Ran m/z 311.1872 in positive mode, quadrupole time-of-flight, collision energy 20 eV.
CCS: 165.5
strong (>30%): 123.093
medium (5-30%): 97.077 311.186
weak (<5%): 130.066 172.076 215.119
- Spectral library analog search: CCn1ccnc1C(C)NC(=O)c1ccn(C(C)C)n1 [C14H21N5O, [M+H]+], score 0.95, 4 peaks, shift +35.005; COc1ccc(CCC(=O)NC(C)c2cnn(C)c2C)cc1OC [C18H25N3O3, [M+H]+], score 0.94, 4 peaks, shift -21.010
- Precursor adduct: [M+H]+
- Which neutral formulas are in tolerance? C15H31FOS2 (-0.4 ppm), C18H22N4O (+1.8 ppm), C18H30S2 (+3.3 ppm), C16H27N2O2P (-3.5 ppm), C17H26O5 (+6.1 ppm); 24 CHNOPSFCl formulas within 10 ppm
- Based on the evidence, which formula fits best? C18H22N4O
- Peak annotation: 123.093 C7H11N2+; 97.077 C5H9N2+
- Compute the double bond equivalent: 10
- Give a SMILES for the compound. Cc1c(C(C)NC(=O)CCc2c[nH]c3ccccc23)cnn1C
